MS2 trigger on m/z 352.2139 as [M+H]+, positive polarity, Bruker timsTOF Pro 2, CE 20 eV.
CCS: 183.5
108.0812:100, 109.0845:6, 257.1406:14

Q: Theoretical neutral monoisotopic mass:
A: 351.2059
Q: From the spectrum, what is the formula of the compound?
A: C20H25N5O
Q: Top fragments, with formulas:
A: 257.1406 C14H17N4O+, 108.0812 C7H10N+
Q: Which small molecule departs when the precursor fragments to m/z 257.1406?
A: C6H9N
Q: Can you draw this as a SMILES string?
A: CCn1cccc1CN1CC(OC)CC1c1nc(-c2cccnc2)c[nH]1
